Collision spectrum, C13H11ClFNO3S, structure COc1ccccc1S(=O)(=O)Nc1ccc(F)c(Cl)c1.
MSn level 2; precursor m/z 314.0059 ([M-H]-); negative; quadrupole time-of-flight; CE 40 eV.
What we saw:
HIGH (> 30 %): [297.976, 234.013, 179.038, 142.995]
MID (5–30 %): [314.006, 199.044, 198.036, 108.023]
LOW (≤ 5 %): [281.979, 233.004, 218.017, 206.956, 206.018]
